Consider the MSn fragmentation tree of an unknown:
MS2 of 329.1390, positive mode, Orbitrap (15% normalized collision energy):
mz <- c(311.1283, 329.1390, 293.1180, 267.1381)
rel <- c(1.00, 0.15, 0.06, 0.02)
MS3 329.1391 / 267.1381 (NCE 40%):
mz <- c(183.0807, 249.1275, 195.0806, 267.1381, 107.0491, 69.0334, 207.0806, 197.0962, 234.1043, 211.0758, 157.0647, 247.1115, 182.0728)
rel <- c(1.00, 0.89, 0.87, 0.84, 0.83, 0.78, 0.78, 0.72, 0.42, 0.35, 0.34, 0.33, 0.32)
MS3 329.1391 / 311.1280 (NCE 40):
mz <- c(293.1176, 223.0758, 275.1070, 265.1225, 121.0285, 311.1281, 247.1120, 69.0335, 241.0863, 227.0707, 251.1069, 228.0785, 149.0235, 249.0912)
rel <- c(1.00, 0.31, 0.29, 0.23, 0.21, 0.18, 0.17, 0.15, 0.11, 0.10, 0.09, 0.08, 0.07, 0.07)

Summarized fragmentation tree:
C19H21O5+, minus CH2O3 gives C18H19O2+
C19H21O5+, minus H2O gives C19H19O4+
{"adduct": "[M+H]+", "formula": "C19H20O5", "smiles": "CC1CC(=O)C2=C(CCC3(O)C2C(=O)c2cccc(O)c2C3O)C1", "name": "Panglimycin C"}
